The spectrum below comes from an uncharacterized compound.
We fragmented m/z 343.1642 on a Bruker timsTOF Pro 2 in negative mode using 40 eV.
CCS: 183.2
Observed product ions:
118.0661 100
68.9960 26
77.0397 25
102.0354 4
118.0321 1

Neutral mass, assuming [M-H]-: 343.1642 + 1.0073 = 344.1715 Da.
Tolerance 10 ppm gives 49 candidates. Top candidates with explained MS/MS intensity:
C17H23F3N2O2 +0.9 ppm, 100%
C15H20N8O2 +1.6 ppm, 83%
C14H24N4O6 +5.5 ppm, 83%
C19H24N2O4 -6.2 ppm, 83%
C23H21FN2 +7.6 ppm, 83%
Assigning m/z 68.9960 as CF3- works for C17H23F3N2O2; the same peak has no subformula in C15H20N8O2.
Of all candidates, C17H23F3N2O2 explains the product ions best (+0.9 ppm, RDBE 6).
Fragment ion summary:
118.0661 C8H8N-, loss of C9H14F3NO2
77.0397 C6H5-, loss of C11H17F3N2O2
68.9960 CF3-, loss of C16H22N2O2
Structural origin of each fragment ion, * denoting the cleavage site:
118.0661 *NC(*)(C)c1ccccc1
77.0397 *c1ccccc1
68.9960 *C(F)(F)F
The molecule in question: 3-[(1r,4r)-4-(hydroxymethyl)cyclohexyl]-1-(1,1,1-trifluoro-2-phenylpropan-2-yl)urea (C17H23F3N2O2), SMILES c1(C(C)(NC(=O)NC2CCC(CO)CC2)C(F)(F)F)ccccc1.
